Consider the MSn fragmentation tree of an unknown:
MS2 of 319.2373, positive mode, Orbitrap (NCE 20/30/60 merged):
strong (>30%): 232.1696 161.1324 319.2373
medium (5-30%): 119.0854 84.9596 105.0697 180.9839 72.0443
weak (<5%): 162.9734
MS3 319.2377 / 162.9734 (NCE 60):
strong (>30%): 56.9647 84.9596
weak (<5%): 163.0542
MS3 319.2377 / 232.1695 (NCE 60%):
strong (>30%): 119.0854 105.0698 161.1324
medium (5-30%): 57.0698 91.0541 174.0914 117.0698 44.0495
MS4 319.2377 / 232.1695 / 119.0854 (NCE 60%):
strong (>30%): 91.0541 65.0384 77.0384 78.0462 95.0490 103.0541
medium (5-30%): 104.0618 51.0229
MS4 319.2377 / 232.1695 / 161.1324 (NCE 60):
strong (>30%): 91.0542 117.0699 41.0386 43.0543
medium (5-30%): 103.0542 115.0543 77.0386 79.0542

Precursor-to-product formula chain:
C19H31N2O2+, minus C4H9NO gives C15H22NO+, minus C6H11NO gives C9H11+
C19H31N2O2+, minus C4H9NO gives C15H22NO+, minus C3H5NO gives C12H17+
Anyone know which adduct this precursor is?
[M+H]+
Candidate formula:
C19H30N2O2
Top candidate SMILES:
CC(C)Cc1ccc(C(C)C(=O)NCCN2CCOCC2)cc1
